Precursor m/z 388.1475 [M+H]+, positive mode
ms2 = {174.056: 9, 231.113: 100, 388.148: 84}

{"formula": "C20H19F2N3O3", "fragments": "231.113 C13H15N2O2+", "rdbe": "12", "smiles": "CCN(CCN1C(=O)c2ccccc2C1=O)CC(=O)Nc1c(F)cccc1F", "instrument": "Bruker timsTOF Pro 2", "collision_energy": "20 eV", "ccs": "187.6"}
